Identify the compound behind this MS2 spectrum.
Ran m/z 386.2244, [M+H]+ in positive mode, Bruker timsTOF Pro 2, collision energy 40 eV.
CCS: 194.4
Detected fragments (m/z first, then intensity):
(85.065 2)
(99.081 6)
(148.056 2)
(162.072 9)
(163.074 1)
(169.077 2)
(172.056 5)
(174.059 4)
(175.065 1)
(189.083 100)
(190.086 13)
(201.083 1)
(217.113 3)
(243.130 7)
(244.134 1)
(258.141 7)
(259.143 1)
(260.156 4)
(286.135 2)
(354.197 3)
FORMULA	C22H28FN3O2
GROUPS	amide, methoxy, benzene ring, pyrazole, aryl fluoride
SMILES	COCC1(CC(=O)N2Cc3cnn(-c4ccc(F)cc4)c3CC(C)(C)C2)CC1
